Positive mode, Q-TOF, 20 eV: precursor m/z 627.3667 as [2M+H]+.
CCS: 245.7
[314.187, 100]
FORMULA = C18H23N3O2
PRECURSOR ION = C36H47N6O4+
RDBE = 9
NAME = 1-[3-(3,5-dimethyl-1H-pyrazol-4-yl)morpholin-4-yl]-2-(2-methylphenyl)ethan-1-one
SMILES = C(C(=O)N1CCOCC1c1c(C)n[nH]c1C)c1ccccc1C
